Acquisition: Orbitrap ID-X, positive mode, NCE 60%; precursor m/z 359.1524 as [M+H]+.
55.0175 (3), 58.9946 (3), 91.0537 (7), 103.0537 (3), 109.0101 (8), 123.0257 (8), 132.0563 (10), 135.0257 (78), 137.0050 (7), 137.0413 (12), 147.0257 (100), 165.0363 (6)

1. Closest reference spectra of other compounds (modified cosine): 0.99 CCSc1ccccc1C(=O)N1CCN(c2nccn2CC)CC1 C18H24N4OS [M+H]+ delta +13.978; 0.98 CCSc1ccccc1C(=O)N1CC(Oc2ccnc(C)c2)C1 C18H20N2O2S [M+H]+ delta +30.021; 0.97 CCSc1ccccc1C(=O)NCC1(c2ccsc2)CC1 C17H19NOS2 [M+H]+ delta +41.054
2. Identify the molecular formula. C18H22N4O2S
3. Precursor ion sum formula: C18H23N4O2S+
4. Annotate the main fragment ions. 147.0257 C9H7S+; 137.0413 C8H9S+; 135.0257 C8H7S+
5. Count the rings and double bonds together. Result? 10
6. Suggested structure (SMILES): CCSc1ccccc1C(=O)N1CCC(n2cc(NC(C)=O)cn2)C1
